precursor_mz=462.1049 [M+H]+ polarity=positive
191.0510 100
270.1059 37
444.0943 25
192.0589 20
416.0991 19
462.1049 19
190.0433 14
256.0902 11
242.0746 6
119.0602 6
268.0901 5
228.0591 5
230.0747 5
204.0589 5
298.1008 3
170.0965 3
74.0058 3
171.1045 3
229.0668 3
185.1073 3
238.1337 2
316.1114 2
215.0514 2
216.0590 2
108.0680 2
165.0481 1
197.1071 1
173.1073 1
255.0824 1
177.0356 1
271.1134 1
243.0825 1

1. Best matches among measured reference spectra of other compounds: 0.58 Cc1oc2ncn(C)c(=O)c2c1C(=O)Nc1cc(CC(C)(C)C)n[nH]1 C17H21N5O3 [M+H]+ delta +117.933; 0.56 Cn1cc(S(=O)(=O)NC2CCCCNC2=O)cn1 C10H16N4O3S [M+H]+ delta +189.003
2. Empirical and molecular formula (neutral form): C22H21ClFN3O3S
3. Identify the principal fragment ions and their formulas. 444.0943 C22H20ClFN3O2S+, 416.0991 C21H20ClFN3OS+, 270.1059 C15H16N3S+, 256.0902 C14H14N3S+, 242.0746 C13H12N3S+, 192.0589 C9H10N3S+, 190.0433 C9H8N3S+, 119.0602 C7H7N2+
4. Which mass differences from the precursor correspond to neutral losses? H2O (water) to 444.0943, CH2O2 (formic acid (or H2O + CO)) to 416.0991
5. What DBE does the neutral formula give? 13
6. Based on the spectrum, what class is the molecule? Phenol ethers
7. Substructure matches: carboxylic acid, benzene ring, pyridine, thiazole, aryl fluoride, aryl chloride
8. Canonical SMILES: O=C(O)C1(Cc2cccc(Nc3nccs3)n2)CCC(Oc2cccc(Cl)c2F)CC1
9. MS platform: Orbitrap ID-X
10. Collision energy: merged NCE 20/30/60
